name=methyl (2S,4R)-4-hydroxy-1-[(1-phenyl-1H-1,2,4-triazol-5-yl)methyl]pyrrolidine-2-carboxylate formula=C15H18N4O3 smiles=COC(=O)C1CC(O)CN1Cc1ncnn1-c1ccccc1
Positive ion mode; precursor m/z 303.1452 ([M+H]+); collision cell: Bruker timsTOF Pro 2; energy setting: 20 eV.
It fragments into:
130.087[7] C6H12NO2+, 158.082[100] C7H12NO3+, 225.114[5] C13H13N4+, 243.125[12] C13H15N4O+, 303.146[38] C15H19N4O3+.
Collision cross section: 169.6
